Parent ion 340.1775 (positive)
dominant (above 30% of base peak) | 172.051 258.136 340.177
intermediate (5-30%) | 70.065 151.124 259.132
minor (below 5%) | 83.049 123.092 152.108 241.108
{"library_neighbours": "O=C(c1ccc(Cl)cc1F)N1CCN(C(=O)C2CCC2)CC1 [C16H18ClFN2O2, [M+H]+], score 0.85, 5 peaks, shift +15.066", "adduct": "[M+H]+", "candidate_formulas": "C18H21N5O2 (+2.1 ppm), C17H26ClN3O2 (-3.3 ppm), C14H29NO6S (-3.9 ppm), C23H21N3 (-9.8 ppm); 33 CHNOPSFCl formulas within 10 ppm", "formula": "C18H21N5O2", "fragments": "258.136 C13H16N5O+, 172.051 C9H6N3O+, 151.124 C9H15N2+, 83.049 C5H7O+, 70.065 C4H8N+", "diagnostic_ions": "70.065 = pyrrolinium (proline/pyrrolidine immonium)", "smiles": "O=C(NC1CCN(C(=O)c2ccc(-c3ncn[nH]3)cc2)C1)C1CC1C", "name": "2-methyl-N-{1-[4-(1H-1,2,4-triazol-5-yl)benzoyl]pyrrolidin-3-yl}cyclopropane-1-carboxamide", "instrument": "Bruker timsTOF Pro 2", "collision_energy": "20 eV", "ccs": "186.8"}
